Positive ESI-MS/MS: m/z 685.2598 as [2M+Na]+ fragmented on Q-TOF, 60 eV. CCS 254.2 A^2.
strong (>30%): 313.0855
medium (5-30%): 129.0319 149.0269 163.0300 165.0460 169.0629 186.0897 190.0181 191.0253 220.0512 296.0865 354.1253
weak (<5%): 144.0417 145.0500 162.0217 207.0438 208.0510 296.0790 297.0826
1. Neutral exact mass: 331.1354
2. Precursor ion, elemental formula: C34H42N6NaO4S2+
3. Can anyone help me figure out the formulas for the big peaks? 220.0512 C8H11N3NaOS+, 191.0253 C7H8N2NaOS+, 186.0897 C10H13NNaO+, 169.0629 C10H10NaO+, 165.0460 C6H10N2NaS+, 163.0300 C6H8N2NaS+, 129.0319 C7H6NaO+
4. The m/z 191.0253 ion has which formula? C7H8N2NaOS+
5. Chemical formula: C17H21N3O2S
6. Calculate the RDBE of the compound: 9
7. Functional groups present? urea; benzene ring; thiazole
8. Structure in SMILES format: n1c(CNC(=O)NCc2ccccc2OCC=C)sc(C)c1C
